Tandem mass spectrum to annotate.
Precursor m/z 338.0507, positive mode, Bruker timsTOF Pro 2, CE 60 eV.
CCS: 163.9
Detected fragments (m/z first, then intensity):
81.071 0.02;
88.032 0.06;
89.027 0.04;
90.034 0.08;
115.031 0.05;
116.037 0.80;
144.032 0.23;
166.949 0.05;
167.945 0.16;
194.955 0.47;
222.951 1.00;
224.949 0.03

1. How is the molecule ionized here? [M+H]+
2. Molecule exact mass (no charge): 337.0426
3. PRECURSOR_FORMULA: C14H17BrN3O2+
4. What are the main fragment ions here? 222.951 C8H4BrN2O+, 194.955 C7H4BrN2+, 116.037 C7H4N2+
5. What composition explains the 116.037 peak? C7H4N2+
6. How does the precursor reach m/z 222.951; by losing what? C6H13NO
7. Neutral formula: C14H16BrN3O2
8. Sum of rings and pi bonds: 8
9. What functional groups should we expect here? amide, alcohol, pyridine, pyrrolidine, pyrazole, aryl bromide
10. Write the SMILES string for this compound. CC1(CO)CCCN1C(=O)c1cnn2cccc(Br)c12
